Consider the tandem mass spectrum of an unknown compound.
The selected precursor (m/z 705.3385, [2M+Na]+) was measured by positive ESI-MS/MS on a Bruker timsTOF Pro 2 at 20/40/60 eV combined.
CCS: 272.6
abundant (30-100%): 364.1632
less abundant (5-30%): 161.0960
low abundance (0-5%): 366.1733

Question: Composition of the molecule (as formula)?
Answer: C19H23N3O3
Question: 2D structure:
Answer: CCCn1nc(C(=O)NC(c2ccc(OC)cc2)C2CC2)ccc1=O
